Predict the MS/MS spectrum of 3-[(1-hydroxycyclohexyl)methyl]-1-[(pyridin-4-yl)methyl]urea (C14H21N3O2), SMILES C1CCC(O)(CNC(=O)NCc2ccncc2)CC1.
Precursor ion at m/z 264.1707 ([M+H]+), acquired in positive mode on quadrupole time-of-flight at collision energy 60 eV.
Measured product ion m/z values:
135.056:40[C7H7N2O+] 117.045:2[C7H5N2+] 107.061:41[C6H7N2+] 95.086:6[C7H11+] 93.058:100[C6H7N+] 92.050:10[C6H6N+] 80.050:49[C5H6N+] 79.042:4[C5H5N+] 67.055:3[C5H7+]
